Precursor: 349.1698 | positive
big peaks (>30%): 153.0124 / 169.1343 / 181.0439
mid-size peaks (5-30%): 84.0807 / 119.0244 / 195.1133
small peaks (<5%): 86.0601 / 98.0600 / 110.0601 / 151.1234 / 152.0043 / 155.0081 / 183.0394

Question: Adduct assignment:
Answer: [M+H]+
Question: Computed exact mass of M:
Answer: 348.1620
Question: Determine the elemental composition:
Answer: C17H24N4O2S
Question: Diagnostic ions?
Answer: 84.0807 = tetrahydropyridinium (piperidine type)
Question: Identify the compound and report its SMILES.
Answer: CCSc1ccc(NC(=O)N2CCCC(N3CCCC3=O)C2)cn1
Question: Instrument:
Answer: Bruker timsTOF Pro 2
Question: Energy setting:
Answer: 40 eV
Question: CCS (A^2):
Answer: 185.8
